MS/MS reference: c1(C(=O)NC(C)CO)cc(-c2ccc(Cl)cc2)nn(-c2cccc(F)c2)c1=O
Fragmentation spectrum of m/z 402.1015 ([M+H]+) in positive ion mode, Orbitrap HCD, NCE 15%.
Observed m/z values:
peak_mz      Height
58.0650      100
384.0924     31
402.1029     9
